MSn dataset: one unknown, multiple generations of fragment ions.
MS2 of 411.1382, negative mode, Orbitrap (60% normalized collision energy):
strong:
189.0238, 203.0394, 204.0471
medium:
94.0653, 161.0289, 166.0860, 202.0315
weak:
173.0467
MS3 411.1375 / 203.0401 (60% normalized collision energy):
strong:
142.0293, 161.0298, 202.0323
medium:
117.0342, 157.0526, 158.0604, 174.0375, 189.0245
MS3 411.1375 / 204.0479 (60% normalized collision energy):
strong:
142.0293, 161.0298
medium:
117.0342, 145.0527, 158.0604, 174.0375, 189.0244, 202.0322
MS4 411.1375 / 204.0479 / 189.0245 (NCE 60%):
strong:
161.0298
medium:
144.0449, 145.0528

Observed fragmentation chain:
C22H23N2O4S-, minus C11H14NO3 gives C11H9NOS-
C22H23N2O4S-, minus C11H13NO3 gives C11H10NOS-, minus CH3 gives C10H7NOS-
- Adduct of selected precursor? [M-H]-
- Predicted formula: C22H24N2O4S
- Putative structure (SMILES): CCOC(=O)c1c(C)[nH]c(C(=O)CSc2cc(C)c3ccc(OC)cc3n2)c1C
